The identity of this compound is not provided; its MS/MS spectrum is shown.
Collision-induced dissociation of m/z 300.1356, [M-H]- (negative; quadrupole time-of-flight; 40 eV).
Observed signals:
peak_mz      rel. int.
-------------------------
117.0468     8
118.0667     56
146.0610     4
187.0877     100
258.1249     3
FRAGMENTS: 187.0877 C11H11N2O-; 146.0610 C9H8NO-; 118.0667 C8H8N-
FORMULA: C16H19N3O3
SMILES: o1c(-c2ccc(NC(=O)CCNC(C)=O)cc2)nc(C)c1C
NAME: N-[4-(4,5-dimethyl-1,3-oxazol-2-yl)phenyl]-3-acetamidopropanamide
